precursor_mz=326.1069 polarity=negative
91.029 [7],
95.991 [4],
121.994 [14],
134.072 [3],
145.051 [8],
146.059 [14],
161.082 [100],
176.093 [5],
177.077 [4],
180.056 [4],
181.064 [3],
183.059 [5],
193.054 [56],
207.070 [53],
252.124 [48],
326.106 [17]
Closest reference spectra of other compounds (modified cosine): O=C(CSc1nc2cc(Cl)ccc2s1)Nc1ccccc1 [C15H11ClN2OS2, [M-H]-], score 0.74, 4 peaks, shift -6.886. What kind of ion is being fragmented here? [M-H]-. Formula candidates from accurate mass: C10H20Cl2FN7 (+0.2 ppm), C16H17N5OS (-3.7 ppm), C16H22FNOS2 (+4.6 ppm), C8H19ClFN9S (-4.6 ppm); 24 CHNOPSFCl formulas within 5 ppm. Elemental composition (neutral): C16H17N5OS. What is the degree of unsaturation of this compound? 11. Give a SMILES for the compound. n1nc2ccc(SCC(=O)Nc3ccccc3)nn2c1C(C)C. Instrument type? Orbitrap ID-X. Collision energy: NCE 20/30/60 merged.
